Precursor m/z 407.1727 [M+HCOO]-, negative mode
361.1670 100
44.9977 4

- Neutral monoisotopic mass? 362.1743
- Best-fit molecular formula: C21H22N4O2
- Proposed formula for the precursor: C22H23N4O4-
- Precursor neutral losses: CH2O2 (formic acid from the adduct) to 361.1670
- Hydrogen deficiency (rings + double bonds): 13
- Present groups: amide; benzene ring; imidazole
- Proposed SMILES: Cc1cc(C)cc(C(=O)NCC(=O)NCc2ccccc2-n2ccnc2)c1
- Instrument: Orbitrap ID-X
- Collision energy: NCE 20
